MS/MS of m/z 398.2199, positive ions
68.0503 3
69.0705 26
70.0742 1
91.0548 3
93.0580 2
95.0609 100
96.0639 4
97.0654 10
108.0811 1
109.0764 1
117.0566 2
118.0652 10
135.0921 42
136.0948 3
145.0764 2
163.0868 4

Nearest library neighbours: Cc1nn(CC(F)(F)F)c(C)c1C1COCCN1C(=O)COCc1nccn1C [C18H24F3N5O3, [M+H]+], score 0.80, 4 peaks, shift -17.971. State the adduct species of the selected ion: [M+H]+. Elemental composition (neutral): C21H27N5O3. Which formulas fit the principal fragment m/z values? 135.0921 C8H11N2+; 95.0609 C5H7N2+; 69.0705 C5H9+. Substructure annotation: amide, benzene ring, pyrazole. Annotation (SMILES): CC(NC(=O)C1CCCC1)C(=O)Nc1cccc(NC(=O)C(C)n2cccn2)c1. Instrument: Bruker timsTOF Pro 2. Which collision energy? 60 eV. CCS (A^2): 198.7.
